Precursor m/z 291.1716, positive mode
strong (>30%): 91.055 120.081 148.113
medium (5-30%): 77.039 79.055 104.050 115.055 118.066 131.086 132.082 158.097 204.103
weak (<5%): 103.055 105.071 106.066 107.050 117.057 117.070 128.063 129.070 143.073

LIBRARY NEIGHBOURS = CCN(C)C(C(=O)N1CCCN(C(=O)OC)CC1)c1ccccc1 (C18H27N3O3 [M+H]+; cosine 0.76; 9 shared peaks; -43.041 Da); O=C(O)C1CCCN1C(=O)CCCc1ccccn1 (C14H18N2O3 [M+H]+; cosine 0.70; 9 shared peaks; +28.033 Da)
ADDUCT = [M+H]+
FORMULA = C16H22N2O3
DIAGNOSTIC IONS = 91.055 = benzyl/tropylium, 77.039 = phenyl
SMILES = CCN(C)C(C(=O)N1CCC(C(=O)O)C1)c1ccccc1
NAME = 1-{2-[ethyl(methyl)amino]-2-phenylacetyl}pyrrolidine-3-carboxylic acid
INSTRUMENT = Bruker timsTOF Pro 2
COLLISION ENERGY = 60 eV
CCS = 166.2
